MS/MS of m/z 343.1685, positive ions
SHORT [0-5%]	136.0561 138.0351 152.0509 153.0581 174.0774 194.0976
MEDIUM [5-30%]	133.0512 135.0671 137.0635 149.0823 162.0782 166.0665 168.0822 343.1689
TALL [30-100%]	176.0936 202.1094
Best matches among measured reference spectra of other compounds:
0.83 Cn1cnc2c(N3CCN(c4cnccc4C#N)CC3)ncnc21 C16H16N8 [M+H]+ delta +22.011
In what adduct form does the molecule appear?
[M+H]+
What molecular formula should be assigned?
C17H19FN6O
Structure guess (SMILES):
COc1cc(N2CCN(c3ncnc4c3cnn4C)CC2)ccc1F
MS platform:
Bruker timsTOF Pro 2
Energy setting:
40 eV
CCS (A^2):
185.3
